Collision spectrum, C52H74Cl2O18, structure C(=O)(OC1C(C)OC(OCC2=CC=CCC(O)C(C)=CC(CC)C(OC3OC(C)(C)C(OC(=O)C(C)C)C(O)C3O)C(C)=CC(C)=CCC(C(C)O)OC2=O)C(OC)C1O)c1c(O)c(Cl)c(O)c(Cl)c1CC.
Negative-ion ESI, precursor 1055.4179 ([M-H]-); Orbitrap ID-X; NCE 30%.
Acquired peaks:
248.972,999; 230.962,760; 204.982,154; 409.046,101; 186.972,59
